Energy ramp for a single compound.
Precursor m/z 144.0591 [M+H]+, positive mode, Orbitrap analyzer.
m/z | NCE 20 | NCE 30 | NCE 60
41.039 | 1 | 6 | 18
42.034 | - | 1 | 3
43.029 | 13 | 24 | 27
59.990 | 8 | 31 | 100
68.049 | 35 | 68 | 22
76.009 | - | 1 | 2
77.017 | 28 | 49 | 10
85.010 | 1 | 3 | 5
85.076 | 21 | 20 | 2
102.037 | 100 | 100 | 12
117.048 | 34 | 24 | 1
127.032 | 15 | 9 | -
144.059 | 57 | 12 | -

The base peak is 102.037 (C4H8NS+) when the collision energy is low and 59.990 (CH2NS+) when it is high.
Fragments: 127.032 C5H7N2S+; 117.048 C4H9N2S+; 102.037 C4H8NS+; 77.017 CH5N2S+; 68.049 C4H6N+; 59.990 CH2NS+; 43.029 CH3N2+; 41.039 C3H5+
Formula: C5H9N3S
Name: Kevetrin
Smiles: N#CCCCSC(=N)N
